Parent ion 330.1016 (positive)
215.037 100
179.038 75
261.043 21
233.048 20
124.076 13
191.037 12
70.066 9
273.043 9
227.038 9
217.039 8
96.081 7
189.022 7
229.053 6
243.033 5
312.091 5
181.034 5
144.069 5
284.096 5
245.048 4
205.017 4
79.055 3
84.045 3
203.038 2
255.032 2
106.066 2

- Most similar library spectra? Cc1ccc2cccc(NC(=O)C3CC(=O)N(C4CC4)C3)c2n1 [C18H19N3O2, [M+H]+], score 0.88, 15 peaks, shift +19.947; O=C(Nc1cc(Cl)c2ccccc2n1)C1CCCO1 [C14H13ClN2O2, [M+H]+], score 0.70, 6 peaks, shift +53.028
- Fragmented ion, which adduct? [M+H]+
- Formula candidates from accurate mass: C11H20FNO7S (-0.4 ppm), C17H16ClN3O2 (+3.7 ppm), C8H17F5N3O3P (+4.7 ppm), C9H17F2N5O4S (-7.9 ppm), C17H13F2N3O2 (-9.9 ppm); 59 CHNOPSFCl formulas within 10 ppm
- Composition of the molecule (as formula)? C17H16ClN3O2
- What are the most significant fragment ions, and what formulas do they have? 261.043 C13H10ClN2O2+; 233.048 C12H10ClN2O+; 215.037 C12H8ClN2+; 179.038 C9H8ClN2+; 124.076 C7H10NO+
- Diagnostic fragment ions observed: 70.066 = pyrrolinium (proline/pyrrolidine immonium)
- SMILES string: O=C(Nc1ccc(Cl)c2cccnc12)C1CC(=O)N(C2CC2)C1
- Name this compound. N-(5-chloroquinolin-8-yl)-1-cyclopropyl-5-oxopyrrolidine-3-carboxamide
- Instrument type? Bruker timsTOF Pro 2
- CE: 40 eV
- CCS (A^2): 175.3
